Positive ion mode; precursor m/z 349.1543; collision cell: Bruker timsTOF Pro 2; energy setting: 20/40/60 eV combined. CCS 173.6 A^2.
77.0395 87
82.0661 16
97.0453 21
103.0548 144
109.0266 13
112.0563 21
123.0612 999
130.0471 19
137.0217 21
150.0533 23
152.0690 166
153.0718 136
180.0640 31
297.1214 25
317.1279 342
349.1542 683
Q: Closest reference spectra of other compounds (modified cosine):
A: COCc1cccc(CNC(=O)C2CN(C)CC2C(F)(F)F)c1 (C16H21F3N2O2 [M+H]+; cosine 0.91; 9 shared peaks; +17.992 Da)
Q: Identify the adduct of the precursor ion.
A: [M+H]+
Q: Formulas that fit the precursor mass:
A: C13H21F5N2O3 (-0.6 ppm), C16H20F4N2O2 (+2.7 ppm), C10H22F2N4O7 (+3.9 ppm), C13H24F4N2O2S (-7.0 ppm), C17H26ClFO4 (-9.6 ppm); 66 CHNOPSFCl formulas within 10 ppm
Q: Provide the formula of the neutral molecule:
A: C16H20F4N2O2
Q: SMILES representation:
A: COCc1cc(CNC(=O)C2CN(C)CC2C(F)(F)F)ccc1F
Q: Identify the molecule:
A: (3S,4S)-N-{[4-fluoro-3-(methoxymethyl)phenyl]methyl}-1-methyl-4-(trifluoromethyl)pyrrolidine-3-carboxamide
